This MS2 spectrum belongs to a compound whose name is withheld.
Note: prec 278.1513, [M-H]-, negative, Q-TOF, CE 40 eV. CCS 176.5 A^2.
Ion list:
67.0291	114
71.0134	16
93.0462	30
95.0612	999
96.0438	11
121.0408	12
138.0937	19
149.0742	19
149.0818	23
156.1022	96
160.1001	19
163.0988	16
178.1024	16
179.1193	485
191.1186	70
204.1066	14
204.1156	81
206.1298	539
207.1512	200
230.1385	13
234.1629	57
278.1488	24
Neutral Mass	279.1583
Precursor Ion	C14H20N3O3-
Formula	C14H21N3O3
Groups	carboxylic acid; amide; piperidine; pyrazole
Smiles	CCn1cc(C(=O)N2CCCCC2CCC(=O)O)cn1
